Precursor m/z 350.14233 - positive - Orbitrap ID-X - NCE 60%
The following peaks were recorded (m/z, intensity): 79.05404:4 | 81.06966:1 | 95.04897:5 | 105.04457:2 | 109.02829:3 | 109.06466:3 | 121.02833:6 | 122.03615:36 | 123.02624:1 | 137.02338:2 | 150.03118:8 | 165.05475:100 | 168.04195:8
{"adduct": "[M+H]+", "neutral_mass": "349.1348", "precursor_ion": "C18H24NO4S+", "fragments": "165.05475 C9H9O3+; 150.03118 C8H6O3+; 122.03615 C7H6O2+", "formula": "C18H23NO4S", "rdbe": "8", "groups": "amide, alcohol, methoxy, benzene ring, thiophene", "smiles": "COc1cccc(C(=O)NCCC(CCO)c2cccs2)c1OC"}
